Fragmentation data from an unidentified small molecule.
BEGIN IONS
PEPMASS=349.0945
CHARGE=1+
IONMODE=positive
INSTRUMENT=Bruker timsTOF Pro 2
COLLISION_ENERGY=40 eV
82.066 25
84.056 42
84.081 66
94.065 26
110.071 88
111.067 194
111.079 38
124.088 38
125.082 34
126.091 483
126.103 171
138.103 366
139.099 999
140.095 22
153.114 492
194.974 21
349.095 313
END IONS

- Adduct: [M+H]+
- Neutral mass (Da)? 348.0868
- Single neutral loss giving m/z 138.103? C6H4F3NO2S
- Assigned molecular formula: C13H15F3N4O2S
- What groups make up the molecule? sulfonamide; benzene ring; aryl fluoride
- Predicted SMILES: CC(C)c1nnc(CNS(=O)(=O)c2cc(F)c(F)c(F)c2)n1C
- State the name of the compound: 3,4,5-trifluoro-N-{[4-methyl-5-(propan-2-yl)-4H-1,2,4-triazol-3-yl]methyl}benzene-1-sulfonamide
